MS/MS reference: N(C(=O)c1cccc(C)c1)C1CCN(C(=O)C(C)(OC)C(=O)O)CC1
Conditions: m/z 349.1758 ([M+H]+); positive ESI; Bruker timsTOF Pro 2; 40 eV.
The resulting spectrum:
119.050 <100.0> = C8H7O+
91.055 <27.1> = C7H7+
152.108 <10.9> = C9H14NO+
168.102 <10.2> = C9H14NO2+
84.081 <5.6> = C5H10N+
188.106 <5.4>
82.065 <3.8> = C5H8N+
202.123 <3.6> = C13H16NO+
103.039 <3.5> = C4H7O3+
153.104 <2.5> = C8H13N2O+
